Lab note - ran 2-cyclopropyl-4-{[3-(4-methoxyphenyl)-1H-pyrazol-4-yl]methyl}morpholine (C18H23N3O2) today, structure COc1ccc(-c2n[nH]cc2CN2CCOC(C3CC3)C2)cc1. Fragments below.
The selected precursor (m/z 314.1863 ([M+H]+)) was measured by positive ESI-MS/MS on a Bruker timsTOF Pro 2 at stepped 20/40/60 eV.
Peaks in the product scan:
77.039[3]
117.058[9]
128.108[6]
133.065[4]
140.050[5]
143.061[4]
144.068[8]
155.061[3]
158.061[3]
160.076[12]
170.061[8]
172.064[12]
187.087[100]
314.187[3]
CCS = 171.7
